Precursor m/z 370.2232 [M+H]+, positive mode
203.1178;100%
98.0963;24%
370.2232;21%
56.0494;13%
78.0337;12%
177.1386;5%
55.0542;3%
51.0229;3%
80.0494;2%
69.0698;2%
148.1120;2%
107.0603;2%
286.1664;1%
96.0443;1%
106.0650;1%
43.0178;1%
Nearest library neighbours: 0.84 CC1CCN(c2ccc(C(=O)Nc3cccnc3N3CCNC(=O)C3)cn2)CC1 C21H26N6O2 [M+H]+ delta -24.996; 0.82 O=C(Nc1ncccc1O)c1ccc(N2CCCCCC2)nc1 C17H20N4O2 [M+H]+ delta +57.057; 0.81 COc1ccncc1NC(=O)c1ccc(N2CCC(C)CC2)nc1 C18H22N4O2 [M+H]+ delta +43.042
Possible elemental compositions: C20H27N5O2 (-1.5 ppm), C17H36FNO2S2 (-3.3 ppm), C14H32ClN5O4 (+4.4 ppm); 18 CHNOPSFCl formulas within 5 ppm
Best-fit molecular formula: C20H27N5O2
Assigned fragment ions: 203.1178 C12H15N2O+; 177.1386 C11H17N2+; 98.0963 C6H12N+; 78.0337 C5H4N+; 56.0494 C3H6N+
Compute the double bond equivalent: 10
Annotated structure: CC1CCN(c2ccc(C(=O)Nc3cnn(CC4CCCO4)c3)cn2)CC1
Which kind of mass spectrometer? Orbitrap ID-X, MSn scans merged into one pseudo-MS2
CE: merged NCE 20/40/45/60
